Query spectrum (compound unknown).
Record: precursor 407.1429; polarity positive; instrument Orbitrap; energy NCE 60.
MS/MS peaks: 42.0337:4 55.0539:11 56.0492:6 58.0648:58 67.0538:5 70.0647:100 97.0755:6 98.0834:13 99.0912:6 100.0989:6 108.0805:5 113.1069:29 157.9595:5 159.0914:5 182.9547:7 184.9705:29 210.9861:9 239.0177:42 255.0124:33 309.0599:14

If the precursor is [M+H]+, then M = 407.1429 - 1.0073 = 406.1356 Da.
Allowing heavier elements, C19H27BrN4O fits at -3.0 ppm (RDBE 8).
Product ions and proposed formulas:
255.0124 C10H12BrN2O+, loss of C9H16N2
239.0177 C10H12BrN2+, loss of C9H16N2O
113.1069 C6H13N2+, loss of C13H15BrN2O
70.0647 C4H8N+, loss of C15H20BrN3O
58.0648 C3H8N+, loss of C16H20BrN3O
Record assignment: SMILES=CN1CCN(CC#CCOC2CCN(c3ccncc3Br)CC2)CC1; formula=C19H27BrN4O
